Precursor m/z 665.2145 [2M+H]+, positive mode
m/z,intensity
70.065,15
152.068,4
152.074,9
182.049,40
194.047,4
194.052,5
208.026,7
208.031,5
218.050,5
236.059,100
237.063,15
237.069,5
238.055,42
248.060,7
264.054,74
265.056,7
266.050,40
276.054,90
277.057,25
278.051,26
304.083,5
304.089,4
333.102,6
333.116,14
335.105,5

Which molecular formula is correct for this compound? C16H17ClN4O2. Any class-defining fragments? 70.065 = pyrrolinium (proline/pyrrolidine immonium). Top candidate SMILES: Cn1c(NC(=O)C2CC(=O)N(C3CC3)C2)nc2cc(Cl)ccc21. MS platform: Bruker timsTOF Pro 2. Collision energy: 60 eV. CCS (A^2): 258.1.
